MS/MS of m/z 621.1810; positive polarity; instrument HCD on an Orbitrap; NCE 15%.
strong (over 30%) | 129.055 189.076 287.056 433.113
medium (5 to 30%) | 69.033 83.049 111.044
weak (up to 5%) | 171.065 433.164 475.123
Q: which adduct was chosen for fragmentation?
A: [M+H]+
Q: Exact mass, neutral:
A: 620.1741
Q: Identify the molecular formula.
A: C29H32O15
Q: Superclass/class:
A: Flavonoid glycosides
Q: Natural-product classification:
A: Shikimates and Phenylpropanoids > Flavonoids > Flavonols
Q: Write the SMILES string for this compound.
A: CC1OC(Oc2c(-c3ccc(O)cc3)oc3cc(OC4OC(C)C(O)C(O)C4O)cc(O)c3c2=O)C(O)C(O)C1OC(C)=O
Q: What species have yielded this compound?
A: Epimedium sutchuenense, Dryopteris crassirhizoma
